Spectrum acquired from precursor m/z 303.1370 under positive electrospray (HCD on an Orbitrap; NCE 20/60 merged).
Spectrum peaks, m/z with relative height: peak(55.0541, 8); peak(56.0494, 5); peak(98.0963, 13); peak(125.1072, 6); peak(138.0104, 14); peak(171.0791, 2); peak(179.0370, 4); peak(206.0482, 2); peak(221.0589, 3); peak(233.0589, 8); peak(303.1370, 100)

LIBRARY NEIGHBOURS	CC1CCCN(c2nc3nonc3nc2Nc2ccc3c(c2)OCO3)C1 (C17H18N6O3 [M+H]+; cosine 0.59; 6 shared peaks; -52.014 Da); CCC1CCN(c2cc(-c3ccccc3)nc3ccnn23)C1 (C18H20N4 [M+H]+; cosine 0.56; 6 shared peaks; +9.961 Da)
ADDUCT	[M+H]+
FORMULA	C16H19ClN4
FRAGMENTS	233.0589 C11H10ClN4+, 221.0589 C10H10ClN4+, 98.0963 C6H12N+, 56.0494 C3H6N+, 55.0541 C4H7+
RDBE	9
SMILES	Cc1nnc(-c2cccc(Cl)c2)nc1N1CCC(C)CC1
